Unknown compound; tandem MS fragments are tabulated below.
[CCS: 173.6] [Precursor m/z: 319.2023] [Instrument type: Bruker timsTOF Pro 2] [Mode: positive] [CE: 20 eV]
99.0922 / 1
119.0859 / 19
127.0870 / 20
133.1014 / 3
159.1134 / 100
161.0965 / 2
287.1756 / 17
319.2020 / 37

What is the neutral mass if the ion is [M+H]+? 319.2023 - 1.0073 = 318.1950 Da.
Candidates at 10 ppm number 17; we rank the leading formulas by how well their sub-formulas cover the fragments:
C18H26N2O3 +2.1 ppm, 100%
C12H27N6O2P +5.4 ppm, 99%
C11H23FN8O2 +7.0 ppm, 99%
C15H27FN2O4 -1.5 ppm, 85%
Fragment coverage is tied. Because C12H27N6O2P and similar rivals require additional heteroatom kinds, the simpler C18H26N2O3 is chosen (+2.1 ppm; RDBE 7).
The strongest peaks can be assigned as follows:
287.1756 C17H23N2O2+, loss of methanol (CH4O)
159.1134 C7H15N2O2+, loss of C11H12O
133.1014 C10H13+, loss of C8H14N2O3
127.0870 C6H11N2O+, loss of C12H16O2
119.0859 C9H11+, loss of C9H16N2O3
Fragment-to-structure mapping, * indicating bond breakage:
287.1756 *C(=O)N1CCCN(C(=O)CCc2ccc(C)cc2C)CC1
159.1134 *N1CCCN(C(=O)OC)CC1
133.1014 *CCc1ccc(C)cc1C
119.0859 *Cc1ccc(C)cc1C
All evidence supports C18H26N2O3 with the connectivity COC(=O)N1CCCN(C(=O)CCc2ccc(C)cc2C)CC1.
